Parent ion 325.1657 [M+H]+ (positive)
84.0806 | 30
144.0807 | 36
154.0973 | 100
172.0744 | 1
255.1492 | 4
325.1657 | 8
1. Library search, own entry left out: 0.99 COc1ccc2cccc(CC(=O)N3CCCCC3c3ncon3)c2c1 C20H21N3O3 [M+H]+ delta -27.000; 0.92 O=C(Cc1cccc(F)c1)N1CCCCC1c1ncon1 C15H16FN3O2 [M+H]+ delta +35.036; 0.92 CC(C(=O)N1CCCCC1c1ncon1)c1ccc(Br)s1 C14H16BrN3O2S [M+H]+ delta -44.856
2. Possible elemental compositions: C18H20N4O2 (-0.6 ppm), C15H29FO2S2 (-2.7 ppm), C11H17FN10O (+4.1 ppm), C15H21FN4O3 (-4.1 ppm); 18 CHNOPSFCl formulas within 5 ppm
3. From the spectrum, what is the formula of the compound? C18H20N4O2
4. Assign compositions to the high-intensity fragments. 255.1492 C16H19N2O+, 154.0973 C7H12N3O+, 144.0807 C10H10N+, 84.0806 C5H10N+
5. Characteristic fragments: 84.0806 = tetrahydropyridinium (piperidine type)
6. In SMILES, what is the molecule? Cc1cccc2c(CC(=O)N3CCCCC3c3ncon3)c[nH]c12
7. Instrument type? Orbitrap ID-X
8. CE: NCE 20%
